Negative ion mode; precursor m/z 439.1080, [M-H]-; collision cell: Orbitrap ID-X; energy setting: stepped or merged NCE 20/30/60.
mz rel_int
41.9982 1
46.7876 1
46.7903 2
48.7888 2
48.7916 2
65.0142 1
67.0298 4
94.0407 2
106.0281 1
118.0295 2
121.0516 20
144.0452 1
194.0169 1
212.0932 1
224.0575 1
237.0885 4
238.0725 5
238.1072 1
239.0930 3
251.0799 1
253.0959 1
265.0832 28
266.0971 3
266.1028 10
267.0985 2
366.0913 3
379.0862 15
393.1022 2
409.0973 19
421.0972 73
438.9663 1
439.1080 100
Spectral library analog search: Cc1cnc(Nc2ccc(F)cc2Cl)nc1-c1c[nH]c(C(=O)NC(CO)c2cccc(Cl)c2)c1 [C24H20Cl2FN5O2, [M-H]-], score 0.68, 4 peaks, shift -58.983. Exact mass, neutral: 440.1164. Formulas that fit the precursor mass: C21H18ClFN6O2 (-2.5 ppm), C14H17F5N8OS (-3.1 ppm), C11H21ClF4N8O2S (+4.5 ppm); 142 CHNOPSFCl formulas within 5 ppm. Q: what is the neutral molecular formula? C21H18ClFN6O2. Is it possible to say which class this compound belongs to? Diazines / Pyrimidines and pyrimidine derivatives. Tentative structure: Cn1nccc1Nc1nccc(-c2ccn(C(CO)c3ccc(Cl)c(F)c3)c(=O)c2)n1. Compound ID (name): Ravoxertinib.
